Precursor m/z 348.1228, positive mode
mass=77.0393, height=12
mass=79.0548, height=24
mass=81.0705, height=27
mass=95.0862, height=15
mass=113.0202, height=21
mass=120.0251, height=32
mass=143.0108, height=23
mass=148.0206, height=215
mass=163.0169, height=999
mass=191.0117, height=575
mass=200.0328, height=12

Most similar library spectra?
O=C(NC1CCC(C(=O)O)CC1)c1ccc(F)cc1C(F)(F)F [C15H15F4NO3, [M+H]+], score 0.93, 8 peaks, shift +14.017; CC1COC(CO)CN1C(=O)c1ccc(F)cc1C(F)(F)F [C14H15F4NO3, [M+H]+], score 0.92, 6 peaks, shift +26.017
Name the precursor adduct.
[M+H]+
Composition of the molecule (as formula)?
C16H17F4NO3
DBE:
7
Translate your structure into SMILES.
O=C(O)CC1CCCN(C(=O)c2ccc(F)cc2C(F)(F)F)CC1
Instrument:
Bruker timsTOF Pro 2
CE:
60 eV
CCS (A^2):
169.6
